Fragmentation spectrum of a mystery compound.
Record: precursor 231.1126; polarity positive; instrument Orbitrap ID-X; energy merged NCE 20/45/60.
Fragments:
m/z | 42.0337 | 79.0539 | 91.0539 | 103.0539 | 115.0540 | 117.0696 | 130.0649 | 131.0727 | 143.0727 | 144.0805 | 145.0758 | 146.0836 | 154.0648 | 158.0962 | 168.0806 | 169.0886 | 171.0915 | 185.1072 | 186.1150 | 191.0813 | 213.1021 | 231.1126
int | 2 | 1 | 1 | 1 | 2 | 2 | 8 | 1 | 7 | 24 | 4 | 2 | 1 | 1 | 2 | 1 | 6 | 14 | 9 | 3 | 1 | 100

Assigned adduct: [M+H]+. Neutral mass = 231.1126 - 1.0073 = 230.1053 Da.
Formula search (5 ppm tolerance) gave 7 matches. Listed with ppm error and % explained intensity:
C13H14N2O2 -0.9 ppm, 100%
C5H16ClFN6O -2.1 ppm, 4%
C8H15ClN6 +2.8 ppm, 4%
C6H14N8S -3.9 ppm, 3%
C8H14F4N2O +4.8 ppm, 2%
A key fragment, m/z 185.1072, matches C12H13N2+ derived from C13H14N2O2 and has no counterpart in C8H15ClN6.
Taking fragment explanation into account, C13H14N2O2 ranks highest (-0.9 ppm; RDBE 8).
Annotated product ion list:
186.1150 C12H14N2+, loss of CHO2
185.1072 C12H13N2+, loss of formic acid (or H2O + CO) (CH2O2)
171.0915 C11H11N2+, loss of acetic acid (C2H4O2)
Pieces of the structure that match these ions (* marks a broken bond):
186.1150 *Cc1ccc(-n2nc(C)cc2C)cc1
185.1072 *Cc1ccc(-n2nc(C)cc2C)cc1
171.0915 *c1ccc(-n2nc(C)cc2C)cc1
Identified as Cc1cc(C)n(-c2ccc(CC(=O)O)cc2)n1 (molecular formula C13H14N2O2).
